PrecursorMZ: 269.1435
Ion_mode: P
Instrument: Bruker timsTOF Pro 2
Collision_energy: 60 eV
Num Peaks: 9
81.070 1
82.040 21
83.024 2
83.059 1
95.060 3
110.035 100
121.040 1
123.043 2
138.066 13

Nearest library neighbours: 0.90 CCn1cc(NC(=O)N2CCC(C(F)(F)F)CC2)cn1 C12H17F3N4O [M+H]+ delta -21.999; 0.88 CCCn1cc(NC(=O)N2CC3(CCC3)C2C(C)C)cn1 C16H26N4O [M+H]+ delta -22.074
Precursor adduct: [M+H]+
Possible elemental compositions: C12H20N4OS (+1.6 ppm), C8H20N4O6 (-7.7 ppm), C13H21N2O2P (+8.1 ppm); 17 CHNOPSFCl formulas within 10 ppm
Deduce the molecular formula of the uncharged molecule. C12H20N4OS
Connectivity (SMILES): CCn1cc(NC(=O)N2CC(C)SC(C)C2)cn1
